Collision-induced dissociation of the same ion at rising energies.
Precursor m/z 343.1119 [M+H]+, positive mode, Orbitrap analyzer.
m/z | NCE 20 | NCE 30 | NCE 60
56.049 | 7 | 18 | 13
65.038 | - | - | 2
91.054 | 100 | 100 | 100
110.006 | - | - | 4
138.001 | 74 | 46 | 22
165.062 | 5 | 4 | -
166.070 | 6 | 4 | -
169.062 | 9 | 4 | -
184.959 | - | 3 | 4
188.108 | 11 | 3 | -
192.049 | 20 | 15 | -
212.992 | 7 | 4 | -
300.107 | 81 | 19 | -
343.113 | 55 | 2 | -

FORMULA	C18H18N2O3S
SMILES	CC1=C(C(=O)OCc2ccccc2)C(c2ccsc2)NC(=O)N1C
